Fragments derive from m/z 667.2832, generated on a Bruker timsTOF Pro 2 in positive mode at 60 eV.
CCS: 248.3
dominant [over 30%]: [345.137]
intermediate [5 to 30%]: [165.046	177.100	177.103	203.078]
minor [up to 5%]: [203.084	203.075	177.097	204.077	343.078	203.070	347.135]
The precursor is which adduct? [2M+Na]+
What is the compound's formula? C15H22N4O2S
What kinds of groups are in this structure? lactam, urea, thiazole
Structure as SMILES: CCc1cnc(CNC(=O)NCC2CC(=O)N(C3CC3)C2)s1
